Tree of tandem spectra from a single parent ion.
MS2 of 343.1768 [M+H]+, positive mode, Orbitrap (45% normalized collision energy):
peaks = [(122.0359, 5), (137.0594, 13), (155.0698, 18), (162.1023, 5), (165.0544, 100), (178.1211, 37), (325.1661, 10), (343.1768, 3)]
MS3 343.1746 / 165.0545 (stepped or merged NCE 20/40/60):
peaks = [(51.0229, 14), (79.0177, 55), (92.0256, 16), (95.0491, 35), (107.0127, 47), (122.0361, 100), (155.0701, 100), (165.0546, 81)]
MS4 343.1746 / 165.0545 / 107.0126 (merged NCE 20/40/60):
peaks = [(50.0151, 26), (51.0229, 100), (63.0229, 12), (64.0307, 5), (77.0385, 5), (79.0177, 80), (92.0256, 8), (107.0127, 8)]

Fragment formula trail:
C18H23N4O3+, minus C9H14N4 gives C9H9O3+, minus C3H6O gives C6H3O2+
{"formula": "C18H22N4O3", "smiles": "COc1cc(OC)cc(C(=O)NCc2ccnc(N3CCCC3)n2)c1"}
